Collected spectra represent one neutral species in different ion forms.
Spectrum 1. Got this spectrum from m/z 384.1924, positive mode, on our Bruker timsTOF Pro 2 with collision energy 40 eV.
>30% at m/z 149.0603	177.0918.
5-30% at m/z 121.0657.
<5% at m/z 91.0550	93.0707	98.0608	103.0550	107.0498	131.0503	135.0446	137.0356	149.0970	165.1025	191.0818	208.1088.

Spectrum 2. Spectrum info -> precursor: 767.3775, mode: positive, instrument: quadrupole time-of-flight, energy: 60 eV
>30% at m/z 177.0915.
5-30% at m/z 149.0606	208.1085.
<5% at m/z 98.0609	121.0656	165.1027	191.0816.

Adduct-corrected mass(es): 383.1851 from 384.1924 as [M+H]+; 383.1851 from 767.3775 as [2M+H]+.
1. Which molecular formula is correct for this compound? C21H25N3O4
2. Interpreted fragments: from the [M+H]+ precursor, 208.1088 C10H14N3O2+, 177.0918 C11H13O2+, 149.0603 C9H9O2+, 121.0657 C8H9O+, 103.0550 C8H7+
3. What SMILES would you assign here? CCOc1ccc2c(c1)C(NC(=O)c1c[nH]c(C(=O)N3CCCC3)c1)CCO2
